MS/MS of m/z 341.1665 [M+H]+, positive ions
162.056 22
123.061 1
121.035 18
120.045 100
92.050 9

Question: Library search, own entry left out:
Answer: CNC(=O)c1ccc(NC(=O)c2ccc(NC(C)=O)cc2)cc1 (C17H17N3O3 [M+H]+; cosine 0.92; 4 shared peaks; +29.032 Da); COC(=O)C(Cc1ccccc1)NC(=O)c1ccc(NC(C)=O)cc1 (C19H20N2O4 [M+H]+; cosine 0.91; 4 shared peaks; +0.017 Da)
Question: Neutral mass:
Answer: 340.1587
Question: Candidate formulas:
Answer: C14H29ClN2O3S (+1.4 ppm), C20H21FN2O2 (+1.5 ppm), C15H30ClO4P (+6.5 ppm), C12H22F2N4O5 (+10.0 ppm); 47 CHNOPSFCl formulas within 10 ppm
Question: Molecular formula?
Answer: C20H21FN2O2
Question: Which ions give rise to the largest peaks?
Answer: 162.056 C9H8NO2+, 120.045 C7H6NO+
Question: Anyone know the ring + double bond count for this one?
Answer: 11
Question: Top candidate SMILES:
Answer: CC(=O)Nc1ccc(C(=O)N(CCc2cccc(F)c2)C2CC2)cc1
Question: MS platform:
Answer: Bruker timsTOF Pro 2
Question: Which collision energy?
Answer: 40 eV
Question: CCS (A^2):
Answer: 180.0
